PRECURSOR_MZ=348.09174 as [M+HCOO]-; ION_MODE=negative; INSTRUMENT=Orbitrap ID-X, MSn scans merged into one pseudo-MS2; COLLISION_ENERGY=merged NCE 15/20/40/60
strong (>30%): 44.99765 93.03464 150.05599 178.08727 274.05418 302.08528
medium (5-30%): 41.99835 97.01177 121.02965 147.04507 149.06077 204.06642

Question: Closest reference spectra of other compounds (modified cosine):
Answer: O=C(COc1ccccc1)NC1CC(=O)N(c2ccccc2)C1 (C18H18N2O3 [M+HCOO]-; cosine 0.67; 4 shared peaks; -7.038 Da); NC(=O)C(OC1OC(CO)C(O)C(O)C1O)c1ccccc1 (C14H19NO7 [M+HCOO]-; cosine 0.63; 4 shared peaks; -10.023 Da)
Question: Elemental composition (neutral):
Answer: C16H17NO3S
Question: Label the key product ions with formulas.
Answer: 302.08528 C16H16NO3S-, 274.05418 C14H12NO3S-, 178.08727 C10H12NO2-, 150.05599 C8H8NO2-, 149.06077 C9H9O2-, 121.02965 C7H5O2-, 93.03464 C6H5O-, 41.99835 CNO-
Question: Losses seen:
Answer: CH2O2 (formic acid from the adduct) to 302.08528
Question: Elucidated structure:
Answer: O=C(Cc1cccs1)NCC1(O)CCOc2ccccc21
